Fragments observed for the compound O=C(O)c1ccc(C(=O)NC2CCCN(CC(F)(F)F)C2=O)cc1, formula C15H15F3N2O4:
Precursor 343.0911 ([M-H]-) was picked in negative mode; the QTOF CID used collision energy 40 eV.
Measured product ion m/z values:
239.0813 100 C12H10F3N2-
279.0953 58 C14H13F2N2O2-
189.0474 54
195.0966 45
106.0433 44
119.0373 44 C7H5NO-
180.0630 36
299.1024 34 C14H14F3N2O2-
